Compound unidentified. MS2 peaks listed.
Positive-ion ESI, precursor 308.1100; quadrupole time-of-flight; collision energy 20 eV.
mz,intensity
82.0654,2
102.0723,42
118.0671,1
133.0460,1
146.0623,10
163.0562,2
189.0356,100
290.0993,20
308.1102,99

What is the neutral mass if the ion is [M+H]+? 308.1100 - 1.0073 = 307.1027 Da.
Elemental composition C16H15F2NO3 (+2.4 ppm, RDBE 9), picked from 41 formulas within 10 ppm.
So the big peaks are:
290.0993 C16H14F2NO2+, loss of water (H2O)
146.0623 C6H9FNO2+, loss of C10H7FO
102.0723 C5H9FN+, loss of C11H7FO3
Fragment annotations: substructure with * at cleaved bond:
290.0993 *CC1CC(F)CN1C(=O)c1ccc(-c2ccccc2F)o1
146.0623 *C(=O)N1CC(F)CC1CO
102.0723 *CC1CC(F)CN1*
Pretty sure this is c1ccc(-c2ccc(C(=O)N3CC(F)CC3CO)o2)c(F)c1 - formula checks out as C16H15F2NO3.
